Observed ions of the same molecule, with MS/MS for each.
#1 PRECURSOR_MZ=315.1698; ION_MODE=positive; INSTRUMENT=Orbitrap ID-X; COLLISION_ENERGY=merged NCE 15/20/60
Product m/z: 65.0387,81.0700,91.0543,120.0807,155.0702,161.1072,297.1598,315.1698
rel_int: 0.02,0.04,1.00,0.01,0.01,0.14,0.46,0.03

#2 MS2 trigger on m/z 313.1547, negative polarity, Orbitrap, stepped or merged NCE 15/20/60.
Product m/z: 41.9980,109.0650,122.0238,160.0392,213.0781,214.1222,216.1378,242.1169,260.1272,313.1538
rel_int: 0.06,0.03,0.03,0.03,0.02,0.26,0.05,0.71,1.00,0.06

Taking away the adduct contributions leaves 314.1625 from 315.1698 as [M+H]+; 314.1620 from 313.1547 as [M-H]-.
{"formula": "C18H22N2O3", "fragments": "from the [M+H]+ precursor, 297.1598 C18H21N2O2+; 161.1072 C10H13N2+; 91.0543 C7H7+; 81.0700 C6H9+", "smiles": "N#CCCN(Cc1ccccc1)C(=O)C1CCCCC1C(=O)O"}
